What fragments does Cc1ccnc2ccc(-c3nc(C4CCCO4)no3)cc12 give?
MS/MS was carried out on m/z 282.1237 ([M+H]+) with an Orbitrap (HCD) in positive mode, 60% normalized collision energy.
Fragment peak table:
143.0728[1000] C10H9N+
175.0627[202]
212.0818[164] C12H10N3O+
169.0759[160]
142.0650[154] C10H8N+
170.0599[56]
71.0490[20] C4H7O+
